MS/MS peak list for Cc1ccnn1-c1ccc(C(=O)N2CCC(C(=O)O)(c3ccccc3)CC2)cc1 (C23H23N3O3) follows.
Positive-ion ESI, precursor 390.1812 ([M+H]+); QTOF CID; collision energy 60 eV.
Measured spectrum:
DOMINANT [over 30%]: 116.050 [C8H6N+],157.077 [C10H9N2+],185.072 [C11H9N2O+] | INTERMEDIATE [5 to 30%]: 89.039 [C7H5+],90.034 [C6H4N+],103.055 [C8H7+],117.045,128.062 [C10H8+],130.066 [C9H8N+],142.053 [C9H6N2+],155.061 [C10H7N2+],156.068 [C10H8N2+] | MINOR [up to 5%]: 77.039 [C6H5+],127.056 [C10H7+],128.050 [C9H6N+],129.045
